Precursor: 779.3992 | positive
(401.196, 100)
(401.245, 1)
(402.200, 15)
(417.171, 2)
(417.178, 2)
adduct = [2M+Na]+
formula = C22H26N4O2
instrument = Bruker timsTOF Pro 2
collision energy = stepped 20/40/60 eV
ccs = 285.1
